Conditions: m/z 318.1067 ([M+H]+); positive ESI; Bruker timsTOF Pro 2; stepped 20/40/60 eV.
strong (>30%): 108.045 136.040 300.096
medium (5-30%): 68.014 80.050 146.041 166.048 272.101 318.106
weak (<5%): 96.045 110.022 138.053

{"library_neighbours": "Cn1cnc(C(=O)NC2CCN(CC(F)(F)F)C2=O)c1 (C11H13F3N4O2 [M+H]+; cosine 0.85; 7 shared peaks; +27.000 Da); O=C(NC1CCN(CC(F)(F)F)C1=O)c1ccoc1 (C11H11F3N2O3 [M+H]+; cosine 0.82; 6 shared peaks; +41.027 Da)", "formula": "C13H14F3N3O3", "fragments": "300.096 C13H13F3N3O2+; 272.101 C12H13F3N3O+; 166.048 C6H7F3NO+; 108.045 C6H6NO+; 80.050 C5H6N+", "neutral_losses": "H2O (water) to 300.096", "groups": "amide; lactam; trifluoromethyl", "smiles": "O=C(NC1CCN(CC(F)(F)F)C1=O)c1conc1C1CC1", "name": "3-cyclopropyl-N-[2-oxo-1-(2,2,2-trifluoroethyl)pyrrolidin-3-yl]-1,2-oxazole-4-carboxamide"}
